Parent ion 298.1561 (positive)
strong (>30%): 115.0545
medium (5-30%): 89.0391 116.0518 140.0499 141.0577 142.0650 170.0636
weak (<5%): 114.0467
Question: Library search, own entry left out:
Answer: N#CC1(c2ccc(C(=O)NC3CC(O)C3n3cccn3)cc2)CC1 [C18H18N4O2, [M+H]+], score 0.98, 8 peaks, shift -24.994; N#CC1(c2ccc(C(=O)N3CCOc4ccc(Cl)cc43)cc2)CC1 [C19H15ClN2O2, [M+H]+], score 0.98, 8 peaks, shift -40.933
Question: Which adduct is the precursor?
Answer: [M+H]+
Question: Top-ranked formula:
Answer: C17H19N3O2
Question: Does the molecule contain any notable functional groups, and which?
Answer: amide; nitrile; benzene ring; pyrrolidine
Question: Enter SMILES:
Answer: CC1CN(C(=O)c2ccc(C3(C#N)CC3)cc2)CC1C(N)=O
Question: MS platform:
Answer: Bruker timsTOF Pro 2
Question: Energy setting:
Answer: 60 eV
